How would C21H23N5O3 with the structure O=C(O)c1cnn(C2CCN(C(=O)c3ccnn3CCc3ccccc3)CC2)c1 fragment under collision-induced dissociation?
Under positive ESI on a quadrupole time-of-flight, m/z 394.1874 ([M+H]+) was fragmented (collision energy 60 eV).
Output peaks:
77.039[33.8%] "C6H5+"|79.055[45.5%] "C6H7+"|84.082[8.9%] "C5H10N+"|103.055[14.4%] "C8H7+"|104.056[23.4%]|105.071[100.0%] "C8H9+"|117.071[12.4%]|131.049[20.0%]|202.066[11.0%]|274.101[11.8%].
Collision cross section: 197.6
